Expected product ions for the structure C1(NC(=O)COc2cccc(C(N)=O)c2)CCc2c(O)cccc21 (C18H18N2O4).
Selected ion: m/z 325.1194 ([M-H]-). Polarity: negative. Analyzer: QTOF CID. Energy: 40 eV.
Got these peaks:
(93.0344, 2); (130.0418, 7); (131.0499, 49); (135.0559, 100); (136.0413, 62); (160.0771, 3); (193.0619, 20)
